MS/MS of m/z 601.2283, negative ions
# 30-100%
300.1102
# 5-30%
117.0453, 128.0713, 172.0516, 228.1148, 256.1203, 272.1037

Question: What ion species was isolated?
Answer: [2M-H]-
Question: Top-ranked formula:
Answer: C14H15N5O3
Question: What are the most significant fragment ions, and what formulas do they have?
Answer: 300.1102 C14H14N5O3-, 256.1203 C13H14N5O-, 128.0713 C6H10NO2-
Question: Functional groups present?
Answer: carboxylic acid, amide, benzene ring, piperidine
Question: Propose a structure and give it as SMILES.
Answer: O=C(O)C1CCCN(C(=O)c2ccc(-n3cnnn3)cc2)C1
Question: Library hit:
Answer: 1-[4-(1H-1,2,3,4-tetrazol-1-yl)benzoyl]piperidine-3-carboxylic acid
Question: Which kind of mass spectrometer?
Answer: Bruker timsTOF Pro 2
Question: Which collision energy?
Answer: 20/40/60 eV combined
Question: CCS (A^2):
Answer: 230.0
